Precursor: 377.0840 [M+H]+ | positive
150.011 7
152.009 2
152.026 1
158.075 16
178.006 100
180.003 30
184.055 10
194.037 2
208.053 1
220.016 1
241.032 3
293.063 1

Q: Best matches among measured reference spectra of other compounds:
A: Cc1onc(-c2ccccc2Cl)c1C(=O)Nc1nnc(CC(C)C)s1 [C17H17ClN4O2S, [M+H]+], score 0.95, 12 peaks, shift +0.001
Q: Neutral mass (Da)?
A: 376.0761
Q: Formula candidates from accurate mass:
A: C17H17ClN4O2S (+1.7 ppm), C9H18ClF5N4O2S (+2.1 ppm), C14H20F4O3S2 (-6.1 ppm), C14H17FN2O7S (+7.1 ppm), C12H15Cl2FN8O (+9.9 ppm); 170 CHNOPSFCl formulas within 10 ppm
Q: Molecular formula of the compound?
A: C17H17ClN4O2S
Q: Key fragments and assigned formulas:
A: 158.075 C6H12N3S+; 150.011 C6H4N3S+
Q: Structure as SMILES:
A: CCCCc1nnc(NC(=O)c2c(-c3ccccc3Cl)noc2C)s1
Q: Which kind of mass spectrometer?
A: Bruker timsTOF Pro 2
Q: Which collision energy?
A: 40 eV
Q: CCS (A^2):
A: 188.8
